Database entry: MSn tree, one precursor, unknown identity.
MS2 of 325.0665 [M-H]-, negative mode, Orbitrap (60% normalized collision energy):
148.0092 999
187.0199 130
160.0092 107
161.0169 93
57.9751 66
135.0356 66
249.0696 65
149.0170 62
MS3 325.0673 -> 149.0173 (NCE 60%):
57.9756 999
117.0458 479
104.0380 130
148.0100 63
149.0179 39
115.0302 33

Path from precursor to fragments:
C15H10FN6S- -(C8H5FN4)-> C7H5N2S-
Formula	C15H11FN6S
Smiles	Fc1ccc(-n2nnnc2CSc2nc3ccccc3[nH]2)cc1
